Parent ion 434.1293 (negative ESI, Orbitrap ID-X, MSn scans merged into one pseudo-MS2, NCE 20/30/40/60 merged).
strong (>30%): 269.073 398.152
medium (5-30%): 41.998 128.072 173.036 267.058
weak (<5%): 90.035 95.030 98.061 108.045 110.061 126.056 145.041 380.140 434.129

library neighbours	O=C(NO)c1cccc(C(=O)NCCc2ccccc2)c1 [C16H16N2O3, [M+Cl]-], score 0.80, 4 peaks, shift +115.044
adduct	[M+Cl]-
neutral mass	399.1594
formula	C21H22FN3O4
neutral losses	ClH (hydrogen chloride) to 398.152
smiles	C1(CNC(=O)c2cccc(NC(=O)c3ccc(F)cc3)c2)(C(N)=O)CCOCC1
